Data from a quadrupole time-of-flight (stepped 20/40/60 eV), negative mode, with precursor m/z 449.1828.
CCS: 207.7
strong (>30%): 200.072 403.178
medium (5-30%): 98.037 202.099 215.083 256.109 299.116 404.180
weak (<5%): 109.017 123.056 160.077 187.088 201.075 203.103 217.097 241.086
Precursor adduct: [M+HCOO]-. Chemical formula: C23H24N4O3. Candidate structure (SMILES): O=C(Cc1noc(C2CC(=O)N(Cc3ccccc3)C2)n1)NCCc1ccccc1.
